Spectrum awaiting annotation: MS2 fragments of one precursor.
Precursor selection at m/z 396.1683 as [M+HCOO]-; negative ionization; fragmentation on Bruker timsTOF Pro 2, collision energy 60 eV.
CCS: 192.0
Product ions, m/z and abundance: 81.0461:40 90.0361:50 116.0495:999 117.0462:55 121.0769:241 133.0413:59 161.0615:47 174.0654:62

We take [M+HCOO]-, so the intact neutral weighs 396.1683 - 44.9982 = 351.1701 Da.
Formula: C19H21N5O2, +1.6 ppm, RDBE 12 (one of 41 candidates at 10 ppm).
Major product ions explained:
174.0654 C9H8N3O-, loss of C11H14N2O3
133.0413 C7H5N2O-, loss of C13H17N3O3
121.0769 C7H9N2-, loss of C13H13N3O4
117.0462 C7H5N2-, loss of C13H17N3O4
116.0495 C8H6N-, loss of C12H16N4O4
90.0361 C6H4N-, loss of C14H18N4O4
81.0461 C4H5N2-, loss of C16H17N3O4
Fragment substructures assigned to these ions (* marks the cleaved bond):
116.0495 *c1cc2ccccn2c1
81.0461 *c1cnn(C)c1
In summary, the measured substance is c1(C2C(CNC(=O)c3cc4ccccn4c3)CC(=O)N2C)cnn(C)c1, of composition C19H21N5O2.
